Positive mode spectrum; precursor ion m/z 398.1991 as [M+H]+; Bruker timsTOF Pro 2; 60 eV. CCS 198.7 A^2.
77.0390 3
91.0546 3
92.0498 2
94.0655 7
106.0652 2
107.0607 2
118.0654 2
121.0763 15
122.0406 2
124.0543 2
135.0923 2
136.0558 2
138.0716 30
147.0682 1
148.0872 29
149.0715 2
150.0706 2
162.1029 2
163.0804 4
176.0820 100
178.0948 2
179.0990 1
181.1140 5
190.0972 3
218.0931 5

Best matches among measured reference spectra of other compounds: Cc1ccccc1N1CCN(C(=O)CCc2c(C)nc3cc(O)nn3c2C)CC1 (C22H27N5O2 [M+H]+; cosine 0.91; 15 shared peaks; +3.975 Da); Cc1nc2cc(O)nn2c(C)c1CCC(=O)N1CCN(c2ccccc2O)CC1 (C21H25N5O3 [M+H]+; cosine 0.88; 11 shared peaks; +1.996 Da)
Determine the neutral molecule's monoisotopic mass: 397.1914
What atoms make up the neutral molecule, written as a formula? C21H24FN5O2
Looking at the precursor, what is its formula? C21H25FN5O2+
Proposed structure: Cc1nc2cc(O)nn2c(C)c1CCC(=O)N1CCN(c2ccccc2F)CC1
Chemical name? 1-[4-(2-fluorophenyl)piperazin-1-yl]-3-{2-hydroxy-5,7-dimethylpyrazolo[1,5-a]pyrimidin-6-yl}propan-1-one
